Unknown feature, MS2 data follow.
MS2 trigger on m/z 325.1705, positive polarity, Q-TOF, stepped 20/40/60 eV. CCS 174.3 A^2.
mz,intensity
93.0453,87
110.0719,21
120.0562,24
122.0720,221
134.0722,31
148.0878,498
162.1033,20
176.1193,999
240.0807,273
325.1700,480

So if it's [M+H]+, the molecule itself is 325.1705 - 1.0073 = 324.1632 Da.
Of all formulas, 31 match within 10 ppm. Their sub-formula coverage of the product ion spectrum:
C13H18F2N8 +3.0 ppm, 100%
C15H24N4O2S +3.8 ppm, 100%
C12H22F2N4O4 +7.1 ppm, 100%
C17H25ClN2O2 +8.5 ppm, 100%
Tie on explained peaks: C15H24N4O2S vs C13H18F2N8. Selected C15H24N4O2S at +3.8 ppm, RDBE 6.
Key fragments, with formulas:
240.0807 C10H14N3O2S+, loss of C5H11N
176.1193 C10H14N3+, loss of C5H11NO2S
148.0878 C8H10N3+, loss of C7H15NO2S
134.0722 C7H8N3+, loss of C8H17NO2S
122.0720 C6H8N3+, loss of C9H17NO2S
93.0453 C5H5N2+, loss of C10H20N2O2S
Possible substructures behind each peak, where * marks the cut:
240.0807 *S(=O)(=O)C1CCCN(c2ncc(C)cn2)C1
176.1193 *C1CCCN(c2ncc(C)cn2)C1
93.0453 *c1ncc(C)cn1
Correct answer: Cc1cnc(N2CCCC(S(=O)(=O)NC3CCCC3)C2)nc1 with formula C15H24N4O2S
